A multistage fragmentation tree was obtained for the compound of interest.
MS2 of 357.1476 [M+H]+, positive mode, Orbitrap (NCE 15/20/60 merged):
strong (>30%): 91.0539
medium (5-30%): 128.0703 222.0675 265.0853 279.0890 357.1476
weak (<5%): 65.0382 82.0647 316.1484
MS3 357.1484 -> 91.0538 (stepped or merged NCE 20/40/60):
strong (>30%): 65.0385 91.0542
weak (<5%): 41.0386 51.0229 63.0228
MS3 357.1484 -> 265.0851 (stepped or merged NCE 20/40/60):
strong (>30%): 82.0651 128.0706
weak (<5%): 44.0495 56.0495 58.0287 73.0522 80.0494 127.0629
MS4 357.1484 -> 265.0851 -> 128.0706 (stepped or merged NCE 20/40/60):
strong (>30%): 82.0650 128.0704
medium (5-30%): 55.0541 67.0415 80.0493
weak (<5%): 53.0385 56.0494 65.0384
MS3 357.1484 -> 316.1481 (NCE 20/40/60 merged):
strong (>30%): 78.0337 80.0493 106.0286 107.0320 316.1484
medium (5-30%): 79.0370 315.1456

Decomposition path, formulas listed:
C16H25N2O5S+ -(C9H18N2O5S)-> C7H7+
C16H25N2O5S+ -(C7H8)-> C9H17N2O5S+ -(C3H7NO3S)-> C6H10NO2+
formula: C16H24N2O5S
smiles: COCCN(Cc1ccccc1)S(=O)(=O)N1CCC(C(=O)O)CC1
